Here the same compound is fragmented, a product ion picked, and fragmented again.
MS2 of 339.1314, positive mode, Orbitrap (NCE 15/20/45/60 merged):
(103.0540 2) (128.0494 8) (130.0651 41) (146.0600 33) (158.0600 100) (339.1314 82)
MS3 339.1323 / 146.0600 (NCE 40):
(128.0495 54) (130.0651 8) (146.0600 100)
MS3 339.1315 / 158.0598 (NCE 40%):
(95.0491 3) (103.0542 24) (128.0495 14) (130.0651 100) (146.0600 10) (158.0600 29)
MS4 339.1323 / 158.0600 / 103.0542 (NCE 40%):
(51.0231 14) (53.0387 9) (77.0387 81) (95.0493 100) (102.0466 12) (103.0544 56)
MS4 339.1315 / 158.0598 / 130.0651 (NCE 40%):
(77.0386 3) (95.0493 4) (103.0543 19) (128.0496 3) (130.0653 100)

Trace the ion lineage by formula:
C17H18F3N2O2+, minus C7H10F3NO gives C10H8NO+, minus C2HNO gives C8H7+
C17H18F3N2O2+, minus C7H10F3NO gives C10H8NO+, minus CO gives C9H8N+
Question: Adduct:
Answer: [M+H]+
Question: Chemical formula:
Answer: C17H17F3N2O2
Question: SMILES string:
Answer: O=C(c1cnc2ccccc2c1)N1CCCC(O)(C(F)(F)F)CC1
